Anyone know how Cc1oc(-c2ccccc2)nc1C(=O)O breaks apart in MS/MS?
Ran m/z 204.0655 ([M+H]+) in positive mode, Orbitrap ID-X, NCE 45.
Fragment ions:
BIG PEAKS	116.049
MID-SIZE PEAKS	43.018	144.044	204.065
SMALL PEAKS	89.038	158.060	176.071
